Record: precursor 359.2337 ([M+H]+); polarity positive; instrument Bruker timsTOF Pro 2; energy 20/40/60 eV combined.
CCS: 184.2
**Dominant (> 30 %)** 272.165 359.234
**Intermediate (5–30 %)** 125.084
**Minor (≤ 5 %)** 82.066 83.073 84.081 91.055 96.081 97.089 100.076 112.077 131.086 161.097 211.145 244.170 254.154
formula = C21H30N2O3
smiles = O=C(COc1ccc2c(c1)CCCC2)N1CCCC1CN1CCOCC1
name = 1-{2-[(morpholin-4-yl)methyl]pyrrolidin-1-yl}-2-(5,6,7,8-tetrahydronaphthalen-2-yloxy)ethan-1-one
